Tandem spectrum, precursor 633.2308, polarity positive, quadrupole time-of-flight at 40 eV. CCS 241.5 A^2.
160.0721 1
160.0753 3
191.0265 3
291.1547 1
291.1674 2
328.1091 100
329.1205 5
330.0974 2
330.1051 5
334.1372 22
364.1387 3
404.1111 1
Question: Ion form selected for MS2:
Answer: [2M+Na]+
Question: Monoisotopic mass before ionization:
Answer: 305.1198
Question: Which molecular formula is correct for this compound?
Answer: C15H19N3O2S
Question: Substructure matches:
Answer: phenol; urea; benzene ring; thiazole
Question: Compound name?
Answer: 3-[(5-ethyl-1,3-thiazol-2-yl)methyl]-1-[2-(4-hydroxyphenyl)ethyl]urea
Question: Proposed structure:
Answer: c1(CCNC(=O)NCc2ncc(CC)s2)ccc(O)cc1
